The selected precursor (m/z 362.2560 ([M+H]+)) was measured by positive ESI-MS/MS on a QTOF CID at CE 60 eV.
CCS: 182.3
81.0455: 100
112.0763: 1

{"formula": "C19H31N5O2", "rdbe": "7", "groups": "amide; lactam; tertiary amine; piperazine; pyrazole", "smiles": "CC(C)(C)n1cc(CN2CCN(C(=O)C3CCCCC(=O)N3)CC2)cn1", "name": "7-{4-[(1-tert-butyl-1H-pyrazol-4-yl)methyl]piperazine-1-carbonyl}azepan-2-one"}
